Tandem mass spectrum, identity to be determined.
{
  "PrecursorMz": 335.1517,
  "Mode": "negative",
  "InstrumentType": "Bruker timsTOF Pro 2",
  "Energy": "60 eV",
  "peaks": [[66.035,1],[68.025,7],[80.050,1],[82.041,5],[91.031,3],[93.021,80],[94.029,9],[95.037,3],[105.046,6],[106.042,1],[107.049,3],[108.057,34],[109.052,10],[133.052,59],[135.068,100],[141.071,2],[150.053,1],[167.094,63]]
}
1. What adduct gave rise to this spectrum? [M-H]-
2. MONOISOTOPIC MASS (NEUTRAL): 336.1586
3. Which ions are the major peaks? 167.094 C7H11N4O-; 135.068 C6H7N4-; 133.052 C6H5N4-; 108.057 C5H6N3-; 93.021 C3HN4-
4. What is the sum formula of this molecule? C19H20N4O2
5. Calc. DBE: 12
6. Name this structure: 1-[(2S,4R)-4-methoxy-2-(1H-1,2,4-triazol-5-yl)pyrrolidin-1-yl]-2-(naphthalen-1-yl)ethan-1-one
7. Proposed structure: COC1CC(c2ncn[nH]2)N(C(=O)Cc2cccc3ccccc23)C1
